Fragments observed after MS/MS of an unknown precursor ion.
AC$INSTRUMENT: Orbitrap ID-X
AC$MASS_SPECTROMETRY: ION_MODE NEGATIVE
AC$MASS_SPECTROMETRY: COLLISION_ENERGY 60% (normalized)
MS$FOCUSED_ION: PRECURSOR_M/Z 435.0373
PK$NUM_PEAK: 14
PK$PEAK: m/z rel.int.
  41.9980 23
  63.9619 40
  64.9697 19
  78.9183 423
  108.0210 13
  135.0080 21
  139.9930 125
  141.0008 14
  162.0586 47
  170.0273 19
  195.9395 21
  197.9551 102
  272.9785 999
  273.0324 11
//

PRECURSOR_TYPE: [M-H]-
Anyone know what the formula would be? C19H21BrN2O3S
What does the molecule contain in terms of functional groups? amide, sulfonamide, benzene ring, aryl bromide
Structure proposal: O=S(=O)(c1ccc(C(=O)Nc2cccc(Br)c2)cc1)N(C)C1CCCC1
